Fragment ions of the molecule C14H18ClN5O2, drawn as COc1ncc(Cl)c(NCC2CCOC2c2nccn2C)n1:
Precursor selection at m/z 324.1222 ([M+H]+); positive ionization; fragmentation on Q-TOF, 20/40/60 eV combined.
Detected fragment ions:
95.0614 : 4%
107.0612 : 12%
115.0068 : 2%
119.0616 : 2%
120.0690 : 5%
121.0768 : 7%
122.0848 : 16%
123.0924 : 18%
129.0223 : 2%
133.0769 : 6%
134.0844 : 4%
135.0927 : 21%
143.0018 : 15%
147.0928 : 4%
153.1033 : 96%
165.1035 : 17%
172.0284 : 26%
324.1224 : 100%
